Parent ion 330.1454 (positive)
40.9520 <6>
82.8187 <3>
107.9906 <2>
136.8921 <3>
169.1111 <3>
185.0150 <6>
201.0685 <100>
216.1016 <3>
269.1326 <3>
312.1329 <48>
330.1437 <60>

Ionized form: [M+H]+. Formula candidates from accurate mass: C9H21ClFN7O3 (+0.9 ppm), C17H19N3O4 (+1.7 ppm), C15H24FN3S2 (-4.4 ppm); 46 CHNOPSFCl formulas within 10 ppm. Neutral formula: C17H19N3O4. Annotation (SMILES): COc1ccc(-c2cc(C(=O)N3CCC(C)(C(=O)O)C3)[nH]n2)cc1. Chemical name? 1-[3-(4-methoxyphenyl)-1H-pyrazole-5-carbonyl]-3-methylpyrrolidine-3-carboxylic acid. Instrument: Bruker timsTOF Pro 2. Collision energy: 20 eV.
